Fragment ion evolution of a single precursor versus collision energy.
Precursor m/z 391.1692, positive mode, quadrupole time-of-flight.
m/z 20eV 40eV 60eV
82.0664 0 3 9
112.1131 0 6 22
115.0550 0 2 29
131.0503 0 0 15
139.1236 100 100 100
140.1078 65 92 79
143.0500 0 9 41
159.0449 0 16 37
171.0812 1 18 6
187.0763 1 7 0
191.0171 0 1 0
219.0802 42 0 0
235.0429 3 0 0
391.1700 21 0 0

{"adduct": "[M+H]+", "fragments": "171.0812 C12H11O+; 143.0500 C10H7O+; 140.1078 C8H14NO+; 139.1236 C8H15N2+; 115.0550 C9H7+; 112.1131 C7H14N+", "formula": "C20H26N2O4S", "smiles": "c1ccc2c(OCC)ccc(S(=O)(=O)NCC(C)N3CCCCC3=O)c2c1"}
